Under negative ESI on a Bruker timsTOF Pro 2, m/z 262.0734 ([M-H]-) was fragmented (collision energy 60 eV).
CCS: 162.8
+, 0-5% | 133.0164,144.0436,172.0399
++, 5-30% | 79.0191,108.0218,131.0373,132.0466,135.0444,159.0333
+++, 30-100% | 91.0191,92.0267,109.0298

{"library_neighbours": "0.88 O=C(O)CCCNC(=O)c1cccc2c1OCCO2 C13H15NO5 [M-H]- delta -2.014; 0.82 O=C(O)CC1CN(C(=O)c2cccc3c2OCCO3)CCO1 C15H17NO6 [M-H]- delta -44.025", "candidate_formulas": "C6H11ClFN9 (-1.2 ppm), C7H15F2NO7 (-3.7 ppm), C9H9F4N5 (+4.8 ppm), C13H13NO5 (+5.0 ppm); 22 CHNOPSFCl formulas within 10 ppm", "formula": "C13H13NO5", "fragments": "109.0298 C6H5O2-, 108.0218 C6H4O2-, 92.0267 C6H4O-, 91.0191 C6H3O-, 79.0191 C5H3O-", "rdbe": "8", "groups": "carboxylic acid, amide, benzene ring", "smiles": "O=C(NC1(C(=O)O)CC1)c1cccc2c1OCCO2"}
